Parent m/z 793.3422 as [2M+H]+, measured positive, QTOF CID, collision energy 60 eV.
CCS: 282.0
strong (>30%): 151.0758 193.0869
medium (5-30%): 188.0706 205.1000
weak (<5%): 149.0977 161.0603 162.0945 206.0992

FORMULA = C22H24N2O5
SMILES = COC(=O)CC(NC(=O)c1ccc2c(c1)CCN2C(C)=O)c1ccc(OC)cc1
